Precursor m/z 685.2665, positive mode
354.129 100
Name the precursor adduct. [2M+Na]+
What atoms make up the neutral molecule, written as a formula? C19H19F2NO2
Precursor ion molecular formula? C38H38F4N2NaO4+
Which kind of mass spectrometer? Bruker timsTOF Pro 2
Which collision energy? 20 eV
Collision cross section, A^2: 245.8
